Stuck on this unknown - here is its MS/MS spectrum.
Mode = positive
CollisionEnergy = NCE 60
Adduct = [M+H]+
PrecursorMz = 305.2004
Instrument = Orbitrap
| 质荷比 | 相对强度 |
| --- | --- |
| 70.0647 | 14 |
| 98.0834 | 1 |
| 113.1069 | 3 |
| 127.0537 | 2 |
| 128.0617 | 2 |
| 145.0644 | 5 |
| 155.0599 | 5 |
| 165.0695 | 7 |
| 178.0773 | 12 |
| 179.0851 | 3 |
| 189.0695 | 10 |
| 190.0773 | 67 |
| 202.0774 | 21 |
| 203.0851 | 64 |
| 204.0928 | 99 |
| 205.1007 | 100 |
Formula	C21H24N2
Smiles	CN1CCN(CC2c3ccccc3C=Cc3ccccc32)CC1
